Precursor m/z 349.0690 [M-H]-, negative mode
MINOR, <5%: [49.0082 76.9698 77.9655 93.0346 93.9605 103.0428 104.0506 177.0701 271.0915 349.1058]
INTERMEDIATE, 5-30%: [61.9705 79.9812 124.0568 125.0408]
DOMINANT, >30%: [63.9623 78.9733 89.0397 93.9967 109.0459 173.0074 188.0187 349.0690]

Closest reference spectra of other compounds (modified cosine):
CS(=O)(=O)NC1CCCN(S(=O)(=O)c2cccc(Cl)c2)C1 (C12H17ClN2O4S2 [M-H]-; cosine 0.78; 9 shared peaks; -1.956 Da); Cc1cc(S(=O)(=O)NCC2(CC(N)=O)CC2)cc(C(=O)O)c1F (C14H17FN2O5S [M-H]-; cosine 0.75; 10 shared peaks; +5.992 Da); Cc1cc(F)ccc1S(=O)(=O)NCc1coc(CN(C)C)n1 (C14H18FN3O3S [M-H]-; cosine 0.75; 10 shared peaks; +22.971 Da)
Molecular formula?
C13H19FN2O4S2
Fragmentation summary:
188.0187 C7H7FNO2S-, 109.0459 C7H6F-, 93.9967 CH4NO2S-, 78.9733 HNO2S-, 63.9623 O2S-
Propose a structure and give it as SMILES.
Cc1ccc(S(=O)(=O)N2CCCC(NS(C)(=O)=O)C2)cc1F
Which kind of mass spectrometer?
Orbitrap ID-X, MSn scans merged into one pseudo-MS2
Which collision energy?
merged NCE 20/40/45/60
